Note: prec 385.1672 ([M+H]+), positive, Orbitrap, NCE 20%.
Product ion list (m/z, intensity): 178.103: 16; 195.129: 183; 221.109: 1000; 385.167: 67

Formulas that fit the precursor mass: C20H21FN4O3 (+0.4 ppm), C15H21F5N4O2 (+3.8 ppm), C17H27F3O4S (+4.4 ppm), C15H30ClN2O5P (+4.8 ppm), C12H20N10O5 (-4.9 ppm); 51 CHNOPSFCl formulas within 5 ppm
Which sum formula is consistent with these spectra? C20H21FN4O3
Formula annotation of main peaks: 221.109 C12H14FN2O+, 195.129 C11H16FN2+
Compound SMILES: c1cc(F)ccc1N1CCC(CNC(=O)Nc2ccc3c(c2)oc(=O)n3C)C1
